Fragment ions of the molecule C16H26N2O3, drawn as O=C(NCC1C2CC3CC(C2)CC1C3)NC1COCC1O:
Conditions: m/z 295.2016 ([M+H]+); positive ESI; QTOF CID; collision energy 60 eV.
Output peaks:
picco 77.0391 int. 64
picco 79.0552 int. 90
picco 81.0706 int. 78
picco 86.0608 int. 32
picco 91.0547 int. 92
picco 93.0706 int. 100
picco 95.0860 int. 27
picco 104.0714 int. 15
picco 105.0707 int. 22
picco 107.0861 int. 91
picco 121.1017 int. 26
picco 149.1329 int. 42
CCS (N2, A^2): 177.0
